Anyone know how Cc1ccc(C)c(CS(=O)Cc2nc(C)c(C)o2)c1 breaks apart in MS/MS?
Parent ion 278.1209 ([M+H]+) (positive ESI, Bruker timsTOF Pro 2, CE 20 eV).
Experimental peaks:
# High (above 30% of base peak)
119.086 [C9H11+] / 111.068 [C6H9NO+]
# Mid (5-30%)
278.122 [C15H20NO2S+] / 110.061 [C6H8NO+]
